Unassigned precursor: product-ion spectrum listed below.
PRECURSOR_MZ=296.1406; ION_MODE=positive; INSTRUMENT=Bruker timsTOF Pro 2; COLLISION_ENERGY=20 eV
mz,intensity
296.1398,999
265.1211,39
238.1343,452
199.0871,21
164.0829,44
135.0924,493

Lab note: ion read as [M+H]+, so M = 296.1406 - 1.0073 = 295.1333 Da.
Candidate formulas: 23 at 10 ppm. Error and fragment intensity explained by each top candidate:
C14H18FN3O3 +0.4 ppm, 98%
C15H22NO3P -1.4 ppm, 100%
C8H19FN7O2P +3.8 ppm, 100%
C17H17N3O2 +4.2 ppm, 100%
C10H14FN9O +9.5 ppm, 100%
Equal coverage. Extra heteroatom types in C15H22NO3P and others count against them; C17H17N3O2 stands (+4.2 ppm, RDBE 11).
Which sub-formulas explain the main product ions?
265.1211 C16H15N3O+, loss of CH3O
238.1343 C15H16N3+, loss of C2H2O2
164.0829 C8H10N3O+, loss of C9H8O
Fragmentation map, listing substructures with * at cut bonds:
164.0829 *NC(=O)c1ccnc(C2CC2)n1
Answer: C17H17N3O2, O=C(NC1(c2ccccc2)COC1)c1ccnc(C2CC2)n1
